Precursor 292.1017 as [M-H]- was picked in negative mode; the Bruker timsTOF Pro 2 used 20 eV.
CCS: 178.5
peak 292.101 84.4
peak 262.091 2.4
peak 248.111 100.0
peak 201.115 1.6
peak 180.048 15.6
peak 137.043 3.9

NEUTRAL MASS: 293.1086
CANDIDATE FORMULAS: C9H18F3NO6 (+1.2 ppm), C15H19NO3S (+1.4 ppm), C12H20FNO4S (-2.5 ppm), C7H15F4N5O3 (-7.3 ppm); 26 CHNOPSFCl formulas within 10 ppm
FORMULA: C15H19NO3S
FRAGMENTS: 248.111 C14H18NOS-; 180.048 C9H10NOS-; 137.043 C8H9S-
SMILES: CSCc1ccc(C(=O)N2CCC(C)(C(=O)O)C2)cc1
NAME: 3-methyl-1-{4-[(methylsulfanyl)methyl]benzoyl}pyrrolidine-3-carboxylic acid
